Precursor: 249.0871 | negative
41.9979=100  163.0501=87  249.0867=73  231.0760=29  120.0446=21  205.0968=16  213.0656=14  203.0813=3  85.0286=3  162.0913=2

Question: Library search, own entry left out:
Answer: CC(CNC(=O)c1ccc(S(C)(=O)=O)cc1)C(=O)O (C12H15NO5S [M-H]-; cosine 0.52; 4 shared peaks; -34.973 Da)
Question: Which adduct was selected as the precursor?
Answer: [M-H]-
Question: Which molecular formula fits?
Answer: C12H14N2O4
Question: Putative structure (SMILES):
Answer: NC(=O)c1cccc(C(=O)NCCCC(=O)O)c1
Question: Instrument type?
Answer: Orbitrap ID-X
Question: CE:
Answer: 30% (normalized)
